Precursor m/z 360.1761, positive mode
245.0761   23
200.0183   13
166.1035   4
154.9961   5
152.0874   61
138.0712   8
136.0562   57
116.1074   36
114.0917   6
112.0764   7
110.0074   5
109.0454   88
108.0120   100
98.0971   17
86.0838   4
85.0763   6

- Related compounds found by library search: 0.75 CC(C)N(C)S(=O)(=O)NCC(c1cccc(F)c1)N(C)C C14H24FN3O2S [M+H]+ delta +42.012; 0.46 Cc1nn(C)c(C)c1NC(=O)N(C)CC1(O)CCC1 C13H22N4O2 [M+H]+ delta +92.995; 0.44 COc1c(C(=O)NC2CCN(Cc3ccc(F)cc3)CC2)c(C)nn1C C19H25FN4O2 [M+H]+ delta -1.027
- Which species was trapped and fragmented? [M+H]+
- Formulas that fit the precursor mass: C16H23F6NO (+1.2 ppm), C16H26FN3O3S (+2.6 ppm), C14H23F2N7S (-4.3 ppm), C18H24F3NO3 (-5.6 ppm), C18H27ClFNO3 (+6.9 ppm); 60 CHNOPSFCl formulas within 10 ppm
- Which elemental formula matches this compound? C16H26FN3O3S
- Fragment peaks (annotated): 152.0874 C9H11FN+; 109.0454 C7H6F+; 108.0120 C2H6NO2S+
- Which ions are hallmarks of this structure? 109.0454 = fluorobenzyl
- Output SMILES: C(NS(=O)(=O)N1CC(C)OC(C)C1)C(c1cccc(F)c1)N(C)C
- Instrument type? Bruker timsTOF Pro 2
- Collision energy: 40 eV
- CCS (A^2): 184.8
